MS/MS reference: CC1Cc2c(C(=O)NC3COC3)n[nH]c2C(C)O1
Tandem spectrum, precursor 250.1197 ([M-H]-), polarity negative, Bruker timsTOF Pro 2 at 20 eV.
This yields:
+++ [30-100%]	176.0827 [C9H10N3O-], 220.1089 [C11H14N3O2-]
++ [5-30%]	107.0604 [C6H7N2-], 250.1203 [C12H16N3O3-], 151.0882 [C8H11N2O-], 98.0233 [C4H4NO2-]
+ [0-5%]	218.0939 [C11H12N3O2-], 80.0497
